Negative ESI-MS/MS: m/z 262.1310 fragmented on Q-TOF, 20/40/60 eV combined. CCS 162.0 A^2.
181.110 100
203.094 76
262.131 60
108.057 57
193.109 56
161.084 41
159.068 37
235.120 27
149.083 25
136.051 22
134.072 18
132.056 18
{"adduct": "[M-H]-", "candidate_formulas": "C12H17N5O2 (+0.2 ppm), C12H25NOS2 (+2.0 ppm), C7H17F4N5O (+5.1 ppm), C11H21NO6 (+5.3 ppm); 9 CHNOPSFCl formulas within 10 ppm", "formula": "C12H17N5O2", "precursor_ion": "C12H16N5O2-", "fragments": "235.120 C11H15N4O2-; 203.094 C10H11N4O-; 193.109 C9H13N4O-; 181.110 C8H13N4O-; 161.084 C8H9N4-; 159.068 C8H7N4-; 149.083 C7H9N4-; 108.057 C5H6N3-", "groups": "methoxy; tertiary amine; pyrrolidine", "smiles": "COC1CC(c2nc(C)n[nH]2)N(Cc2ccno2)C1"}
